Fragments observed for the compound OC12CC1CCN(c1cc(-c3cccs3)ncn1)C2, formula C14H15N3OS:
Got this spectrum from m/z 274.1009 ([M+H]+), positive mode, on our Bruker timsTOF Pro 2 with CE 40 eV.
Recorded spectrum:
strong (>30%): 190.044
medium (5-30%): 274.102 232.091 216.060 178.044 162.025 151.033 134.007 110.006
weak (<5%): 246.070 203.064 136.022 97.065
Collision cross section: 163.3
